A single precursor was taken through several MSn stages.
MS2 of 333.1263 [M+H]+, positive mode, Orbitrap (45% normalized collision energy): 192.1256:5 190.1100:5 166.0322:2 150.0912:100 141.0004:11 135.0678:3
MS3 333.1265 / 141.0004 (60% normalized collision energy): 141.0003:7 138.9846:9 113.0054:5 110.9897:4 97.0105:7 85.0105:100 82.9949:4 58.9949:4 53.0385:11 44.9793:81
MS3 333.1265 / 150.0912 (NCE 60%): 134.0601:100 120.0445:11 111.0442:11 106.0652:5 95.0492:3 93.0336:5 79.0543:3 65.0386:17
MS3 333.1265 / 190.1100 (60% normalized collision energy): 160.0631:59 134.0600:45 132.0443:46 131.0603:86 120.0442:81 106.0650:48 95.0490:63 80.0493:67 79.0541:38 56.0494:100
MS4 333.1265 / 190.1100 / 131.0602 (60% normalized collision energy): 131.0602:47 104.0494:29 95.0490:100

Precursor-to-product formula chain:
C17H21N2O3S+, minus C11H16N2O gives C6H5O2S+
C17H21N2O3S+, minus C8H9NO2S gives C9H12NO+
C17H21N2O3S+, minus C6H7O2S gives C11H14N2O+
{"formula": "C17H20N2O3S", "smiles": "C(=O)(O)c1sccc1CN1CCN(c2ccccc2OC)CC1"}
